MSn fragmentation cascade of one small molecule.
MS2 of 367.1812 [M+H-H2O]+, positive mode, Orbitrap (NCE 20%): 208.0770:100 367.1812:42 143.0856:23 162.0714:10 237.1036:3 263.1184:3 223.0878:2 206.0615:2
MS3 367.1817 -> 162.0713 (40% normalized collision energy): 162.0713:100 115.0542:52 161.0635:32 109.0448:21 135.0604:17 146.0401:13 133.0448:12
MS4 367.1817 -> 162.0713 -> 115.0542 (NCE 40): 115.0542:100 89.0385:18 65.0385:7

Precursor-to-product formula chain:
C22H24FN2O2+ -(C12H15NO2)-> C10H9FN+ -(CH2FN)-> C9H7+
Formula	C22H25FN2O3
Smiles	O=C(NCC1(C(O)c2ccccc2)CC1)c1cc(F)ccc1N1CCOCC1
